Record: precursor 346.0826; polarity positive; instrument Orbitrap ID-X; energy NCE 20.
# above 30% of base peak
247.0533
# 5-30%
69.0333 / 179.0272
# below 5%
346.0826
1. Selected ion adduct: [M+H]+
2. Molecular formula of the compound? C14H14F3N3O2S
3. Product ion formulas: 247.0533 C12H11N2O2S+; 179.0272 C8H7N2OS+; 69.0333 C4H5O+
4. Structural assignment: CC(Cn1nc(-c2cccs2)ccc1=O)C(=O)NCC(F)(F)F
